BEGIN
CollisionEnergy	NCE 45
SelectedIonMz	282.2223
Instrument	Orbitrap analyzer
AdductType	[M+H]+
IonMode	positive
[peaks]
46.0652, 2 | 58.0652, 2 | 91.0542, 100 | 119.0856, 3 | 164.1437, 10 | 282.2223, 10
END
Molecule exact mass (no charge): 281.2143
Precursor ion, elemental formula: C20H28N+
Write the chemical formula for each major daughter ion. 164.1437 C11H18N+; 119.0856 C9H11+; 91.0542 C7H7+
m/z 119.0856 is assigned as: C9H11+
What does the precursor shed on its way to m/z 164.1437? C9H10
Peaks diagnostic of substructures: 91.0542 = benzyl/tropylium
Best-fit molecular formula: C20H27N
Unsaturation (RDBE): 8
Structural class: Benzene and substituted derivatives / Phenylpropylamines
Detected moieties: tertiary amine; benzene ring
Which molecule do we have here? Alverine
What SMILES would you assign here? CCN(CCCc1ccccc1)CCCc1ccccc1
